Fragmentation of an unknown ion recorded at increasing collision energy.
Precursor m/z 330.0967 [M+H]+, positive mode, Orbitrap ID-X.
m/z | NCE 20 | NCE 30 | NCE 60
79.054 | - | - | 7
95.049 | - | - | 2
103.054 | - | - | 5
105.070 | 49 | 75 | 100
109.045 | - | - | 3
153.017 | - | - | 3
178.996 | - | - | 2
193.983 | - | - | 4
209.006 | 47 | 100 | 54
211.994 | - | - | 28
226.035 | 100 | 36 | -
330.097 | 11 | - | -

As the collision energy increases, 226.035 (C10H9FNO2S+) gives way to 105.070 (C8H9+) as the dominant ion.
State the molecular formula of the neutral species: C18H16FNO2S. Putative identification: 4-fluoro-3-methoxy-N-(1-phenylethyl)-1-benzothiophene-2-carboxamide. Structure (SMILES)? COc1c(C(=O)NC(C)c2ccccc2)sc2cccc(F)c12.
